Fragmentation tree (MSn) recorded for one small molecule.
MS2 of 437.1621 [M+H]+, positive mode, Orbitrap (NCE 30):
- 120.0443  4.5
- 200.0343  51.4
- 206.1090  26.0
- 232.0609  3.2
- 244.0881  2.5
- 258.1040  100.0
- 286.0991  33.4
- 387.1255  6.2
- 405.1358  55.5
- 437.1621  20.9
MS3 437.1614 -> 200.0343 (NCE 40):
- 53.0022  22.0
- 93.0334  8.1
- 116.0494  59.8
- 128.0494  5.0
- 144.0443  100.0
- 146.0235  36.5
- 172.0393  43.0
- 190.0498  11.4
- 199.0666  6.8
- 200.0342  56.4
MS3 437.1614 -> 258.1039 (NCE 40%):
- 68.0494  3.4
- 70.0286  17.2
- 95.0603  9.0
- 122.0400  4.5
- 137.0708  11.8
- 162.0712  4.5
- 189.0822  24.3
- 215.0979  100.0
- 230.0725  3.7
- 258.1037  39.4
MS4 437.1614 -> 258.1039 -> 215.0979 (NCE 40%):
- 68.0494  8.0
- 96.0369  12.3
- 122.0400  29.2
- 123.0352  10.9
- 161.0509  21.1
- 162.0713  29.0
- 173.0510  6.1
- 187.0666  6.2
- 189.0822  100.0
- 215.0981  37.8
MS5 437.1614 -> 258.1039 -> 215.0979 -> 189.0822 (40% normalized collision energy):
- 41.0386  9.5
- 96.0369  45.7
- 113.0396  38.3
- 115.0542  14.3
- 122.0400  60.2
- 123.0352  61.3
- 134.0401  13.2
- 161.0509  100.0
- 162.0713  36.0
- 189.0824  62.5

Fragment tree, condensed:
C23H22FN4O4+ -(C12H16FN3O)-> C11H6NO3+
C23H22FN4O4+ -(C9H9NO3)-> C14H13FN3O+ -(CHNO)-> C13H12FN2+ -(C2H2)-> C11H10FN2+
1. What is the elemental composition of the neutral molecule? C23H21FN4O4
2. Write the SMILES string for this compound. CCc1c(-c2ccc(F)cc2)nn2c1NC(=O)C2CC(=O)Nc1ccccc1C(=O)OC
